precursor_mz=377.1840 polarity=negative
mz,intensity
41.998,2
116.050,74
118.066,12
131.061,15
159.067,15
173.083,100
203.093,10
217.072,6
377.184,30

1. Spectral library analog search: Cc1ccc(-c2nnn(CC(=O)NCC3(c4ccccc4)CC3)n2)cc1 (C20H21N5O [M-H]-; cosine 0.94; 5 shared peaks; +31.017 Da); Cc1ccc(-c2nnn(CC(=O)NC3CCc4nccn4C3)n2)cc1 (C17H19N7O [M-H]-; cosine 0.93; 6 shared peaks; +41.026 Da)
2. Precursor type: [M-H]-
3. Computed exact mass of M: 378.1917
4. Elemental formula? C19H22N8O
5. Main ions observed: 173.083 C9H9N4-, 159.067 C8H7N4-, 131.061 C8H7N2-
6. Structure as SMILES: N(C(=O)Cn1nnc(-c2ccc(C)cc2)n1)C1CCCN(c2cccnn2)C1
7. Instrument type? Orbitrap ID-X
8. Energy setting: stepped or merged NCE 20/30/60
